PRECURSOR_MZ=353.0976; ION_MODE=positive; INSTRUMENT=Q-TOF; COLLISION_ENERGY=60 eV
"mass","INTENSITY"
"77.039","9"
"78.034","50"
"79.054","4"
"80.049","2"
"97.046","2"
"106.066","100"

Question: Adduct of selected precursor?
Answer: [M+H]+
Question: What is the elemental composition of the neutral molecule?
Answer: C16H17FN2O4S
Question: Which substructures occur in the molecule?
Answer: carboxylic acid, sulfonamide, benzene ring, pyridine, aryl fluoride
Question: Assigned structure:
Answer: Cc1cc(C(=O)O)c(F)c(S(=O)(=O)N(C)C(C)c2ccccn2)c1
Question: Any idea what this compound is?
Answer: 2-fluoro-5-methyl-3-{methyl[1-(pyridin-2-yl)ethyl]sulfamoyl}benzoic acid
